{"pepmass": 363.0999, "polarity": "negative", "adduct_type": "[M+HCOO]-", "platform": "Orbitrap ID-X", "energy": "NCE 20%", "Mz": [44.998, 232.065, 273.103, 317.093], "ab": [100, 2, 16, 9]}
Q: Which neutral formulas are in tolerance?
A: C16H15FN2O4 (+0.4 ppm), C13H20Cl2N4O (+0.9 ppm), C11H18F4N2O2S (-2.6 ppm), C19H14F4 (-4.6 ppm); 35 CHNOPSFCl formulas within 5 ppm
Q: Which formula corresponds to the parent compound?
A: C16H15FN2O4
Q: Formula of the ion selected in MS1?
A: C17H16FN2O6-
Q: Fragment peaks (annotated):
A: 317.093 C16H14FN2O4-; 273.103 C15H14FN2O2-; 44.998 CHO2-
Q: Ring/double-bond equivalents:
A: 10
Q: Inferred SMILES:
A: CC1COc2c(C3(N)CC3)c(F)cc3c(=O)c(C(=O)O)cn1c23
Q: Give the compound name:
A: Pazufloxacin
